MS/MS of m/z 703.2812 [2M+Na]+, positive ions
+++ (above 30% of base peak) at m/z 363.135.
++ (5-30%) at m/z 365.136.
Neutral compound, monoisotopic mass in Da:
340.1457
What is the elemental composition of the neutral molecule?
C16H24N2O4S
Identify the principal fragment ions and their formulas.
363.135 C16H24N2NaO4S+
Instrument:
Bruker timsTOF Pro 2
Which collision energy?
40 eV
Collision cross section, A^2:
257.0
